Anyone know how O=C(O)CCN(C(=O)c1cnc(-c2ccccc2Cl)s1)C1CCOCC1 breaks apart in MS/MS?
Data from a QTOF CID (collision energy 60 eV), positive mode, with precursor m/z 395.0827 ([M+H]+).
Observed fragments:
138.011:11 154.973:14 174.037:5 193.983:57[C9H5ClNS+] 195.999:100[C9H7ClNS+] 209.007:7 221.978:5[C10H5ClNOS+] 251.005:34[C11H8ClN2OS+]
Collision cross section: 193.0
